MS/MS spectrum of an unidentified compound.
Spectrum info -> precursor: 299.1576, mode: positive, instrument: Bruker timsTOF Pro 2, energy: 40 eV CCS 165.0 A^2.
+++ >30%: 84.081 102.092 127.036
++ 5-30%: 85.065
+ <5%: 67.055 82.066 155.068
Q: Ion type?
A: [M+H]+
Q: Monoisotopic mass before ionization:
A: 298.1493
Q: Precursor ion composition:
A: C15H21F2N2O2+
Q: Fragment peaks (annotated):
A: 127.036 C7H5F2+; 102.092 C5H12NO+; 85.065 C5H9O+; 84.081 C5H10N+; 82.066 C5H8N+
Q: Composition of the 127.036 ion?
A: C7H5F2+
Q: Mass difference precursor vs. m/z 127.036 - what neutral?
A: C8H16N2O2
Q: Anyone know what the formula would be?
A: C15H20F2N2O2
Q: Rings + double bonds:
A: 6
Q: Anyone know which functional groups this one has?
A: alcohol, urea, benzene ring, pyrrolidine, aryl fluoride
Q: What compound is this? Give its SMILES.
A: CC(CNC(=O)N1CCCC1CO)c1ccc(F)cc1F
